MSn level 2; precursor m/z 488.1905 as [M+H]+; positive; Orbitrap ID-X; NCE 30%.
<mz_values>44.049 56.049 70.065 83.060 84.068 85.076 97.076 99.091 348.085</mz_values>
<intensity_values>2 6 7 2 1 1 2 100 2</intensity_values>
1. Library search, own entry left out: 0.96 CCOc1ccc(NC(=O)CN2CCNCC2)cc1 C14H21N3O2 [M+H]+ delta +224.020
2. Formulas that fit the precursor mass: C24H24F3N5O3 (+0.2 ppm), C20H33Cl2F6NO (-2.3 ppm), C21H25N7O7 (+3.4 ppm), C32H26ClN3 (+3.5 ppm); 133 CHNOPSFCl formulas within 5 ppm
3. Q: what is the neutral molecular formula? C24H24F3N5O3
4. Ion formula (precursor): C24H25F3N5O3+
5. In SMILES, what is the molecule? Cc1cc(-c2nc(CN3CCNCC3)no2)cc2c1C(=O)N(Cc1ccc(OC(F)(F)F)cc1)C2
